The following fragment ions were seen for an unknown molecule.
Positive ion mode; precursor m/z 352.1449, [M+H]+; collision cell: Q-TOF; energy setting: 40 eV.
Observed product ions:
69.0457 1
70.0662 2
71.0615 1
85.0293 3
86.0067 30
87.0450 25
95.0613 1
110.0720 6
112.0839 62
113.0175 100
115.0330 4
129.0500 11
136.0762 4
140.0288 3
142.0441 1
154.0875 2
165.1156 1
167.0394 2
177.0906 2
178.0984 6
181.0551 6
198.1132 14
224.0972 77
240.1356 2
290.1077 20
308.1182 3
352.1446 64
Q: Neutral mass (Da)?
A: 351.1365
Q: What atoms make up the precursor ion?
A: C15H22N5O3S+
Q: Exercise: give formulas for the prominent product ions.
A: 290.1077 C13H16N5OS+, 224.0972 C9H14N5S+, 87.0450 C4H7O2+
Q: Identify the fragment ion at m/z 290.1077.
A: C13H16N5OS+
Q: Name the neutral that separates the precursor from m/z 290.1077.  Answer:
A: C2H6O2
Q: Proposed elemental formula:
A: C15H21N5O3S
Q: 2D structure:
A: Cc1cn2nc(N3CCN(C(=O)CC4COCCO4)CC3)sc2n1
